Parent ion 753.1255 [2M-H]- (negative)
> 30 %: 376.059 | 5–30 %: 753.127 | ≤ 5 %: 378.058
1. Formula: C18H16ClNO6
2. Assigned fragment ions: 376.059 C18H15ClNO6-
3. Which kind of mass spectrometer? Bruker timsTOF Pro 2
4. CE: 20 eV
5. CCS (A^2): 243.8
